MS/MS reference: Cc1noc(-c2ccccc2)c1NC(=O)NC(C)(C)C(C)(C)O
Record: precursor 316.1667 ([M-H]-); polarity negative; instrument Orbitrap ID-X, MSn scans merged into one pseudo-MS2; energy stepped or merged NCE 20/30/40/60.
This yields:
316.1662	8
275.1396	5
173.0713	8
142.0868	97
132.0453	9
131.0371	28
57.0345	3
41.9983	100
40.0191	6
